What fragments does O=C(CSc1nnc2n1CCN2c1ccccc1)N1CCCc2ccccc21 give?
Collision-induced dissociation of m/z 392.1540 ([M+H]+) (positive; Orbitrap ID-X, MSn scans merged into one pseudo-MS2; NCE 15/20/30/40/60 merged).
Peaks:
{"mz": 392.154, "int": 68}, {"mz": 259.065, "int": 100}, {"mz": 189.048, "int": 53}, {"mz": 187.098, "int": 5}, {"mz": 162.037, "int": 8}, {"mz": 161.017, "int": 13}, {"mz": 148.021, "int": 44}, {"mz": 121.011, "int": 9}, {"mz": 118.065, "int": 34}, {"mz": 95.049, "int": 5}, {"mz": 86.006, "int": 6}, {"mz": 77.038, "int": 8}
